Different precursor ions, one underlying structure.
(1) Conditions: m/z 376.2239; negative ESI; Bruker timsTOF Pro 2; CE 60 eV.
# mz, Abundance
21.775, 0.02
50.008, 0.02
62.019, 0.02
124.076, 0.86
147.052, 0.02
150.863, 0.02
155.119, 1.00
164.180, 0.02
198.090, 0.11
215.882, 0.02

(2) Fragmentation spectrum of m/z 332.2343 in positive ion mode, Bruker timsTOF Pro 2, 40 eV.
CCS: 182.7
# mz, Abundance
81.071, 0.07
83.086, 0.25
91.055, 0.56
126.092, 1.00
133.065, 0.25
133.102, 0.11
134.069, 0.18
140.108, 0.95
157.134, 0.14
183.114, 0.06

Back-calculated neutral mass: 331.2257 from 376.2239 as [M+HCOO]-; 331.2270 from 332.2343 as [M+H]+.
{"formula": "C19H29N3O2", "fragments": "from the [M+H]+ precursor, 157.134 C8H17N2O+, 140.108 C8H14NO+, 126.092 C7H12NO+, 91.055 C7H7+, 83.086 C6H11+", "smiles": "C(NC(=O)NC1CCC(C(=O)NC)CC1)(c1ccccc1)C(C)C", "name": "N-methyl-4-{[(2-methyl-1-phenylpropyl)carbamoyl]amino}cyclohexane-1-carboxamide"}
